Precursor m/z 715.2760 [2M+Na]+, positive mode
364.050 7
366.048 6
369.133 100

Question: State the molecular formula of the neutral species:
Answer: C20H18N4O2
Question: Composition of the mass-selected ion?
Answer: C40H36N8NaO4+
Question: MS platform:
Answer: Bruker timsTOF Pro 2
Question: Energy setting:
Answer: 20 eV
Question: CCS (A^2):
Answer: 244.7
